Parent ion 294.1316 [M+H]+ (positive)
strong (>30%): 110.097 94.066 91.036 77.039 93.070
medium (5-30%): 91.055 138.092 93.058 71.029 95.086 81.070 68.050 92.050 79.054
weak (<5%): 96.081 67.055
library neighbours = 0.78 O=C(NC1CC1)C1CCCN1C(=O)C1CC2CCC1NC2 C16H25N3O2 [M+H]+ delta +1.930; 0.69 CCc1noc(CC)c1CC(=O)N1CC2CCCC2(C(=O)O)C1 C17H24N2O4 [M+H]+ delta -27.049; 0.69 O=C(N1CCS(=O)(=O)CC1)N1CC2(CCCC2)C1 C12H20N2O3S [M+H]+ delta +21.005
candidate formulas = C13H18F3NO3 (+1.5 ppm), C16H20FNOS (-2.2 ppm), C13H21F2NO2S (-6.1 ppm), C19H16FNO (+9.3 ppm), C16H23NS2 (-9.8 ppm); 27 CHNOPSFCl formulas within 10 ppm
formula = C13H18F3NO3
precursor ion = C13H19F3NO3+
fragments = 110.097 C7H12N+; 91.036 C4H5F2+; 77.039 C6H5+
smiles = CC(CC(=O)N1CC2CCC1C(C(=O)O)C2)C(F)(F)F
instrument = Bruker timsTOF Pro 2
collision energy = 60 eV
ccs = 156.0
